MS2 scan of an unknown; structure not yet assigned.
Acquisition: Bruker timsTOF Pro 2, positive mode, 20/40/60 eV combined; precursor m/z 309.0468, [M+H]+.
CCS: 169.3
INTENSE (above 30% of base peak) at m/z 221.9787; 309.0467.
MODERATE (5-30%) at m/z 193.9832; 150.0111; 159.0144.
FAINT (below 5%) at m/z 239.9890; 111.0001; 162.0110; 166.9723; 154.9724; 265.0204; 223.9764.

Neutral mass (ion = [M+H]+): 309.0468 - 1.0073 = 308.0395 Da.
Candidates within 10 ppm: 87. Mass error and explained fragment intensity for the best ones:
C8H8F3N6O2P -1.0 ppm, 99%
C12H12N4O2S2 -2.1 ppm, 99%
C14H13ClN2O2S +2.9 ppm, 99%
Fragment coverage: C14H13ClN2O2S equals C12H12N4O2S2. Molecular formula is C14H13ClN2O2S (+2.9 ppm, RDBE 9).
Fragments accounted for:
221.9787 C10H5ClNOS+, loss of morpholine (C4H9NO)
193.9832 C9H5ClNS+, loss of C5H9NO2
159.0144 C9H5NS+, loss of C5H9ClNO2
Likely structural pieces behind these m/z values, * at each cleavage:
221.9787 *C(=O)c1csc(-c2cccc(Cl)c2)n1
193.9832 *c1csc(-c2cccc(Cl)c2)n1
159.0144 *c1cccc(-c2nc(*)cs2)c1
Pretty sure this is 4-[2-(3-chlorophenyl)-1,3-thiazole-4-carbonyl]morpholine, C14H13ClN2O2S, SMILES O=C(c1csc(-c2cccc(Cl)c2)n1)N1CCOCC1.
